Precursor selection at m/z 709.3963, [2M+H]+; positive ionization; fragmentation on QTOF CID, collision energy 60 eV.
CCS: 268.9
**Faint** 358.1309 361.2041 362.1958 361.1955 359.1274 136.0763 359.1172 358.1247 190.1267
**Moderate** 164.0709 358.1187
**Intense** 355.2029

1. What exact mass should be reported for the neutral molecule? 354.1943
2. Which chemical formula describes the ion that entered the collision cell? C42H53N4O6+
3. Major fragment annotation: 355.2029 C21H27N2O3+; 164.0709 C9H10NO2+
4. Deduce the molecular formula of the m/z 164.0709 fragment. C9H10NO2+
5. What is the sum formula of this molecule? C21H26N2O3
6. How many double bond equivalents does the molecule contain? 10
7. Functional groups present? amide, methoxy, benzene ring, pyridine, piperidine
8. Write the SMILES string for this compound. COc1cccc(C2CCN(C(=O)c3cc(O)nc(C(C)C)c3)CC2)c1
